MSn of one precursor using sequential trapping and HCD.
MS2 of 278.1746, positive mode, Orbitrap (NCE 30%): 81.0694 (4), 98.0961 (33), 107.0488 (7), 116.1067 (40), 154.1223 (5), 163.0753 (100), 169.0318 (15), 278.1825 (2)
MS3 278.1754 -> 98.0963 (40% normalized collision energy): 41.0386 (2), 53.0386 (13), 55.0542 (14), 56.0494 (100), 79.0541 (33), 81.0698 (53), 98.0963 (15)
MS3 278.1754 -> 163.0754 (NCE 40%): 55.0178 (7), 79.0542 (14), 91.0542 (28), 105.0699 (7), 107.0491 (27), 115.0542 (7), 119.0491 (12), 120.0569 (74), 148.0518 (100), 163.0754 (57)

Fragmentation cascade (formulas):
C16H24NO3+ -(C10H12O3)-> C6H12N+
C16H24NO3+ -(C6H13NO)-> C10H11O2+
{"adduct": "[M+H]+", "formula": "C16H23NO3", "smiles": "C1CCCC(O)C1NC(=O)c1ccc(C(C)C)cc1O"}
